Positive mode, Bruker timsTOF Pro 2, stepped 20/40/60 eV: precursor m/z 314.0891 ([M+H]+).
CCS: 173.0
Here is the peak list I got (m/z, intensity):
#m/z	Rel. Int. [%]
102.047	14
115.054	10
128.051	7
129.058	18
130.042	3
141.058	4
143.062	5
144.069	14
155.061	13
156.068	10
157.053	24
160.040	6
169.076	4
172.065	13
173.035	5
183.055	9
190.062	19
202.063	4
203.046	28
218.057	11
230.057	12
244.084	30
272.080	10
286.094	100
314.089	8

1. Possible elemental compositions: C14H11N5O4 (+2.3 ppm), C10H16FNO9 (+2.9 ppm), C14H19NO3S2 (+3.8 ppm), C12H21Cl2NO4 (-9.4 ppm); 50 CHNOPSFCl formulas within 10 ppm
2. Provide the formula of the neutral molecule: C14H11N5O4
3. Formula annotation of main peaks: 286.094 C13H12N5O3+, 190.062 C9H8N3O2+, 144.069 C9H8N2+
4. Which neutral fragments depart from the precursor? CO (carbon monoxide) to 286.094
5. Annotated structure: Cc1nc(Cn2nc(-c3cccc([N+](=O)[O-])c3)ccc2=O)no1
